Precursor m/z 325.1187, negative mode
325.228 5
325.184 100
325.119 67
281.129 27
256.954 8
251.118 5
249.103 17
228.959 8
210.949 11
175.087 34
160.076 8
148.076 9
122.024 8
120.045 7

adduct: [M-H]-
formula: C18H18N2O4
instrument: Orbitrap ID-X
collision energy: NCE 20
